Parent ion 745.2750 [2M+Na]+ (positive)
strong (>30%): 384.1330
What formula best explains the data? C21H19N3O3. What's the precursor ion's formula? C42H38N6NaO6+. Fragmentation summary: 384.1330 C21H19N3NaO3+. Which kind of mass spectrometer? Bruker timsTOF Pro 2. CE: 40 eV. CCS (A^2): 255.2.
